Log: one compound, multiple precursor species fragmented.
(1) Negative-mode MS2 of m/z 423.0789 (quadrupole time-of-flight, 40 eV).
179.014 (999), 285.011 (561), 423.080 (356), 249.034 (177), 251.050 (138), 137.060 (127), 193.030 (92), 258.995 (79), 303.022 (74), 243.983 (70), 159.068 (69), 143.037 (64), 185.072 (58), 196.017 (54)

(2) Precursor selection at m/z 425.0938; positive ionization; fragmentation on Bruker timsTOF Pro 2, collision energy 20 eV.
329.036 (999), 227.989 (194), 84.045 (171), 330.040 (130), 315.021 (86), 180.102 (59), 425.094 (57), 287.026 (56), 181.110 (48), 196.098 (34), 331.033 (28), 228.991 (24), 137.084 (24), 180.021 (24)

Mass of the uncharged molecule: 424.0862 from 423.0789 as [M-H]-, 424.0865 from 425.0938 as [M+H]+.
1. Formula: C19H21ClN2O5S
2. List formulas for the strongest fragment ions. from the [M-H]- precursor, 258.995 C9H8ClN2O3S-, 251.050 C11H11N2O3S-, 243.983 C9H7ClNO3S-, 137.060 C8H9O2-
3. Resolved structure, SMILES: C1COCC(c2ccc(CC)o2)N1S(=O)(=O)c1cc2c(cc1Cl)CCC(=O)N2
